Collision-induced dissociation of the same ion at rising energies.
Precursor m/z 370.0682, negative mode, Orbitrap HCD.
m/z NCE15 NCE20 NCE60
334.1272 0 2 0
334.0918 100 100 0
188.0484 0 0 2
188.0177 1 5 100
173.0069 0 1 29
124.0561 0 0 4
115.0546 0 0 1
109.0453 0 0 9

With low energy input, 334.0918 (C17H17FNO3S-) is the prominent product ion; with high energy input, 188.0177 (C10H6NOS-) is.
- Ion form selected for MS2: [M+Cl]-
- Note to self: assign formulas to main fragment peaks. 334.0918 C17H17FNO3S-, 188.0177 C10H6NOS-
- State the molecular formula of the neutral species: C17H18FNO3S
- Give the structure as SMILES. Cc1cc(F)ccc1S(=O)(=O)NCC1(O)Cc2ccccc2C1
